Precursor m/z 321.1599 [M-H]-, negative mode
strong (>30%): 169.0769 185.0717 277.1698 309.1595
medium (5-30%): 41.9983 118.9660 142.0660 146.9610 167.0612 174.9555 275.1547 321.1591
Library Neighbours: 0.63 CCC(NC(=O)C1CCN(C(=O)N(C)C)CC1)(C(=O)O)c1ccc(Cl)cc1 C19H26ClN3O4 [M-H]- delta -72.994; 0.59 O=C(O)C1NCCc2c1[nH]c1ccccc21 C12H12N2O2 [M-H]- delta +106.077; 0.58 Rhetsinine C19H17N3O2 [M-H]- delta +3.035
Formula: C20H22N2O2
Smiles: CCC12C=C(C(=O)O)n3c4c(c5ccccc53)CCN(CCC1)C42
Name: Apovincaminic acid
Instrument: Orbitrap ID-X, MSn scans merged into one pseudo-MS2
Collision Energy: NCE 20/30/40/60 merged
